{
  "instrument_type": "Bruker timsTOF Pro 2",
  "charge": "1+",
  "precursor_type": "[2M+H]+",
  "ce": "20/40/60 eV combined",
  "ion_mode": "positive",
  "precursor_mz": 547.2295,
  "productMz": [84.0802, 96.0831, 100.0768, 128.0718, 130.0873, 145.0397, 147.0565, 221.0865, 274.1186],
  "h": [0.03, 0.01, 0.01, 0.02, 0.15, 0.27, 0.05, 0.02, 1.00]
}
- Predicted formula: C14H15N3O3
- Write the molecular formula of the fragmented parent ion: C28H31N6O6+
- Assigned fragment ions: 274.1186 C14H16N3O3+; 147.0565 C8H7N2O+; 145.0397 C8H5N2O+; 130.0873 C6H12NO2+; 84.0802 C5H10N+
- Are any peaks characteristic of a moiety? 84.0802 = tetrahydropyridinium (piperidine type)
- What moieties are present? carboxylic acid; amide; pyridine; piperidine
- Assigned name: 1-{1H-pyrrolo[2,3-b]pyridine-3-carbonyl}piperidine-3-carboxylic acid
- Inferred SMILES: O=C(c1c[nH]c2ncccc12)N1CCCC(C(=O)O)C1
